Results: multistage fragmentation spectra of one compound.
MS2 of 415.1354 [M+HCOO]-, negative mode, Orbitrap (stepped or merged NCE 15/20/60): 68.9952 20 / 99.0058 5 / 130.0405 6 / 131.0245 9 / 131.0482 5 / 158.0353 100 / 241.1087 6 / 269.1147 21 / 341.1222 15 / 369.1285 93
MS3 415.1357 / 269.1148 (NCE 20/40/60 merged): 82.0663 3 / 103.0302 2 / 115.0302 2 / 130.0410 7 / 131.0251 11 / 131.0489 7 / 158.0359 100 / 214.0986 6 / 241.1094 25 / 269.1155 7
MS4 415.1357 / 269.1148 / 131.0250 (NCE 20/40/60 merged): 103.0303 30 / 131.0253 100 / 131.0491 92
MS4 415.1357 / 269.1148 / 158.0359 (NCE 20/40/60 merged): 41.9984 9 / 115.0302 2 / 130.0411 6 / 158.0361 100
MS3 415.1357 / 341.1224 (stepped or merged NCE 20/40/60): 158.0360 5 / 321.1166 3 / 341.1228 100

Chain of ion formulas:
C16H18F3N6O4-, minus C3H5F3O3 gives C13H13N6O-, minus C6H10N4 gives C7H3N2O-
- Write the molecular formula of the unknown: C15H17F3N6O2
- SMILES: c1cc(-n2cnnn2)ccc1NC(=O)N1CCCC(OCC(F)(F)F)C1
